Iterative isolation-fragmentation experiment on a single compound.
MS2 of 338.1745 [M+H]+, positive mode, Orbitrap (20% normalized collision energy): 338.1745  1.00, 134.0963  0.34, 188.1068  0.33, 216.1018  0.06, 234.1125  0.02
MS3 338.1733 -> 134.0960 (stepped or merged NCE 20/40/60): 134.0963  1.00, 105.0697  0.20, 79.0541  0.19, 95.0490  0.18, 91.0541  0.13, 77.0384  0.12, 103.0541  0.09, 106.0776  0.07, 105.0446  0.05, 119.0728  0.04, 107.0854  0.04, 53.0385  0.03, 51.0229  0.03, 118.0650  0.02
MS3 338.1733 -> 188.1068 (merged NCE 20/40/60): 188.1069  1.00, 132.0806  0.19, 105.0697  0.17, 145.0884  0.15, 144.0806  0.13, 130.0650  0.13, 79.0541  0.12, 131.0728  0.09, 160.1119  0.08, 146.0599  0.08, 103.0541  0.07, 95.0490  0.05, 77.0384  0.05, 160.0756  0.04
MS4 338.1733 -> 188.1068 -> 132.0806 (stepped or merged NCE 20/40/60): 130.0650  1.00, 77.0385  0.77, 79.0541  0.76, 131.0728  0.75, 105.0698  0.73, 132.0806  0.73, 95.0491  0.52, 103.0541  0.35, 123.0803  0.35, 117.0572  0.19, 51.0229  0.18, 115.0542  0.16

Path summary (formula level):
C21H24NO3+ -(C12H12O3)-> C9H12N+
C21H24NO3+ -(C9H10O2)-> C12H14NO+ -(C3H4O)-> C9H10N+
Q: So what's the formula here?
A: C21H23NO3
Q: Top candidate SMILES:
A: Cc1ccc(OC(=O)C2CC(=O)N(c3ccc(C)c(C)c3)C2)cc1C
